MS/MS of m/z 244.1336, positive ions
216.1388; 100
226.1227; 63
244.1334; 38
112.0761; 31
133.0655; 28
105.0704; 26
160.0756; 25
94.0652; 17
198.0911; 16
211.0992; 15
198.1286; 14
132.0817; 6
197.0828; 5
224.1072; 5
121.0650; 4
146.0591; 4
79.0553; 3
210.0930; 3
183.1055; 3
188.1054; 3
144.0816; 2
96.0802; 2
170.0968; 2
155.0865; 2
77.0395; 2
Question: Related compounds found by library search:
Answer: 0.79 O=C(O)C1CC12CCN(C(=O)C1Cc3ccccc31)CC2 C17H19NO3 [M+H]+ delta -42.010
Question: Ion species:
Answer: [M+H]+
Question: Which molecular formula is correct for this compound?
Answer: C15H17NO2
Question: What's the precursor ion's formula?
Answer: C15H18NO2+
Question: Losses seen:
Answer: H2O (water) to 226.1227, CO (carbon monoxide) to 216.1388
Question: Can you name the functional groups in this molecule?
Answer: amide; alcohol; benzene ring; pyrrolidine
Question: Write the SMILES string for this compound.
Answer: O=C(C1Cc2ccccc21)N1CC(O)C2(CC2)C1
Question: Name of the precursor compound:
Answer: 5-{bicyclo[4.2.0]octa-1,3,5-triene-7-carbonyl}-5-azaspiro[2.4]heptan-7-ol
Question: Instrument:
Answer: Bruker timsTOF Pro 2
Question: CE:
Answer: 20 eV
Question: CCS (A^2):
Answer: 156.6
